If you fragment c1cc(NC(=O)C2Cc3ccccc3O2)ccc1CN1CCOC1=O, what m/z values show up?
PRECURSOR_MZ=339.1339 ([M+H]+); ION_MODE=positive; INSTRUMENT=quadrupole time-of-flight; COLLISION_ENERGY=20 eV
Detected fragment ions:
252.1021;1000 (C16H14NO2+)
100.0395;232 (C4H6NO2+)
106.0654;158 (C7H8N+)
119.0486;50 (C8H7O+)
Ion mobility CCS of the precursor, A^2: 182.2
